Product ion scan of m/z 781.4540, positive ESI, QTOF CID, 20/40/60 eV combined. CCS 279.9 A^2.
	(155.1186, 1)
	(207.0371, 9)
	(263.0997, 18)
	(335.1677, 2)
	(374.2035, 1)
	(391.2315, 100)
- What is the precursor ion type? [2M+H]+
- Formula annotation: C21H28F2N4O
- Identify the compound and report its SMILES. CC(N)C1CCCN(C(=O)c2cn(C(C)(C)C)nc2-c2ccc(F)cc2F)C1
- What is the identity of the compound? 1-{1-[1-tert-butyl-3-(2,4-difluorophenyl)-1H-pyrazole-4-carbonyl]piperidin-3-yl}ethan-1-amine
